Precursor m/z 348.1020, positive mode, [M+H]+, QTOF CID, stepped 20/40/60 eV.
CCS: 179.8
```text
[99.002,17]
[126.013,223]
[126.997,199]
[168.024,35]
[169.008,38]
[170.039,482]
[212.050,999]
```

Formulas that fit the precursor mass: C12H24F2NO2PS2 (-2.0 ppm), C16H17N3O4S (+2.2 ppm), C13H24ClF2NOS2 (-2.5 ppm), C9H22N3O7PS (+9.0 ppm); 86 CHNOPSFCl formulas within 10 ppm. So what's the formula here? C16H17N3O4S. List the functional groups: amide, methoxy, benzene ring, thiazole. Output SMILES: COc1ccc2c(c1)OCCN(C(=O)c1csc(NC(C)=O)n1)C2.
